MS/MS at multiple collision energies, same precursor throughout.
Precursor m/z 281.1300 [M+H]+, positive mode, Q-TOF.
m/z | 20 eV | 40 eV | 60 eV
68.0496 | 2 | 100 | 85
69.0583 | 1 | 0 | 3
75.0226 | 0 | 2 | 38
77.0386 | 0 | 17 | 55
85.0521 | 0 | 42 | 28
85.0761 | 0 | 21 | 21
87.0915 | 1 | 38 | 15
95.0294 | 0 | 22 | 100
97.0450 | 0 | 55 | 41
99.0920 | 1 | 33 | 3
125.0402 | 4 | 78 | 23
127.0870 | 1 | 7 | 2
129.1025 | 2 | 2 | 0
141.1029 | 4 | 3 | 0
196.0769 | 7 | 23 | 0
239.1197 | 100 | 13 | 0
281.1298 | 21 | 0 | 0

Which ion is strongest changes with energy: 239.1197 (C12H16FN2O2+) at the low end, 95.0294 (C6H4F+) at the high end.
1. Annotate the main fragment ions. 239.1197 C12H16FN2O2+; 196.0769 C10H11FNO2+; 125.0402 C7H6FO+; 99.0920 C5H11N2+; 97.0450 C6H6F+; 95.0294 C6H4F+; 87.0915 C4H11N2+; 85.0761 C4H9N2+
2. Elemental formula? C14H17FN2O3
3. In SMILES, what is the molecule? CC(=O)N1CCN(C(=O)COc2ccccc2F)CC1
